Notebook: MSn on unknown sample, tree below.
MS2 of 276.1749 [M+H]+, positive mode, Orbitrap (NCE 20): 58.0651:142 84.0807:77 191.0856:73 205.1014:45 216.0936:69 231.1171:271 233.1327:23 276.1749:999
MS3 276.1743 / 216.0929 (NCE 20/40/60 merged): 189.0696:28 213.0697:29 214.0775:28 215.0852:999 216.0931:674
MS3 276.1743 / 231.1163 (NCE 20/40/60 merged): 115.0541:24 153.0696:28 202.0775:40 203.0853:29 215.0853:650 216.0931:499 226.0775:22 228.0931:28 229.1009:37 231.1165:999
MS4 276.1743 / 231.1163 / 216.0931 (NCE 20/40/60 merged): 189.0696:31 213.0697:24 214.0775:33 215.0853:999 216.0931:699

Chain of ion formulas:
C20H22N+, minus C3H10N gives C17H12+
C20H22N+, minus C2H7N gives C18H15+, minus CH3 gives C17H12+
Q: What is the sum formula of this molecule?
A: C20H21N
Q: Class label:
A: Benzenoids / Dibenzocycloheptenes
Q: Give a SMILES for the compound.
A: CN(C)CCC=C1c2ccccc2C=Cc2ccccc21
Q: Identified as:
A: cyclobenzaprine
